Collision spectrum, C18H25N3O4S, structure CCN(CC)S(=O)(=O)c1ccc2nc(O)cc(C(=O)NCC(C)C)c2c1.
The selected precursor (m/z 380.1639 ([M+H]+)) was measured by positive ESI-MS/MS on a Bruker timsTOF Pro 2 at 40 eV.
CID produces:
- above 30% of base peak: 187.0513
- 5-30%: 261.1243 244.1199 243.1134 233.9867 203.0460 188.0351 159.0559
